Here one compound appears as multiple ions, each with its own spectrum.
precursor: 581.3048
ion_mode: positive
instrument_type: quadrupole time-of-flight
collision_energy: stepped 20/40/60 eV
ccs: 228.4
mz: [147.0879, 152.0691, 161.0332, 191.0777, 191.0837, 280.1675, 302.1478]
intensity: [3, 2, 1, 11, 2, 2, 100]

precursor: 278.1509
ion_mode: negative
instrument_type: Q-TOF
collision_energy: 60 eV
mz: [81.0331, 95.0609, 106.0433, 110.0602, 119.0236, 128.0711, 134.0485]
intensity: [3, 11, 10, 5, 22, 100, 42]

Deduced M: 279.1578 from 581.3048 as [2M+Na]+; 279.1582 from 278.1509 as [M-H]-.
1. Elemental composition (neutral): C14H21N3O3
2. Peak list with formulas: from the [M-H]- precursor, 134.0485 C7H6N2O-, 128.0711 C6H10NO2-, 110.0602 C6H8NO-, 95.0609 C5H7N2-, 81.0331 C5H5O-
3. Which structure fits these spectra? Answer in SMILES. Cc1nn(C)c(C)c1CC(=O)N(CC(=O)O)CC1CC1
